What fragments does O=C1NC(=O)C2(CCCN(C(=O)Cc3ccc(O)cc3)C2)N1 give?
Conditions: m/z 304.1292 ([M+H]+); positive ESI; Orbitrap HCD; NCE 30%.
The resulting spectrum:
107.0487:62[C7H7O+] 141.0654:3[C6H9N2O2+] 170.0920:100[C7H12N3O2+] 207.0316:6
